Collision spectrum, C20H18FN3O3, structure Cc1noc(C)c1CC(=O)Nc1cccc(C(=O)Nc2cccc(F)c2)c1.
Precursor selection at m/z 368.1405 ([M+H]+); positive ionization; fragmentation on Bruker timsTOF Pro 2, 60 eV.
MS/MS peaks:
S (30-100%): 110.0607
M (5-30%): 68.0507; 77.0386; 90.0345; 91.0545; 92.0498; 117.0578; 118.0295; 118.0655; 142.0669; 144.0689; 146.0243; 146.0606; 158.0860; 159.0935; 188.0515
Collision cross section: 187.0
